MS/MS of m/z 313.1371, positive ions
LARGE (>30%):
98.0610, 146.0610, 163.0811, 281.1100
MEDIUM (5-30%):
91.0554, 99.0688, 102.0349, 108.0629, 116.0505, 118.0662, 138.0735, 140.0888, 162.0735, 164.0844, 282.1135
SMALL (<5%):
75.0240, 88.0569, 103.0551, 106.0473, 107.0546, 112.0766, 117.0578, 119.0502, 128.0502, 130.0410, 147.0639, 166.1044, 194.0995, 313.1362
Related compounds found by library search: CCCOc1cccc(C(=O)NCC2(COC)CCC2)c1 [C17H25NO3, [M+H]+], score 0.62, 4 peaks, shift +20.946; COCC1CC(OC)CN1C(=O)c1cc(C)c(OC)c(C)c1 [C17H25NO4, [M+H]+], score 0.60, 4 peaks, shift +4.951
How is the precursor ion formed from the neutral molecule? [M+H]+
Anyone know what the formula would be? C15H18F2N2O3
Neutral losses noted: CH4O (methanol) to 281.1100
SMILES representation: COCCN(CC(F)F)C(=O)C(C)Oc1cccc(C#N)c1
Which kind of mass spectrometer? Bruker timsTOF Pro 2
Energy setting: 20/40/60 eV combined
